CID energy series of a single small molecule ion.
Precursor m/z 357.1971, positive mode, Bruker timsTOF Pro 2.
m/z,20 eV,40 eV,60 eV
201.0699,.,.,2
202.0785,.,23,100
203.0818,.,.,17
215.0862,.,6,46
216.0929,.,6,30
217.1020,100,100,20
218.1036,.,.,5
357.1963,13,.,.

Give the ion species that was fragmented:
[M+H]+
Q: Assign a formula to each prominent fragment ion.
217.1020 C17H13+, 216.0929 C17H12+, 215.0862 C17H11+
Predicted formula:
C24H24N2O
Deduced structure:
O=C(NC(c1ccccc1)c1cccc2ccccc12)C1CC12CCNC2
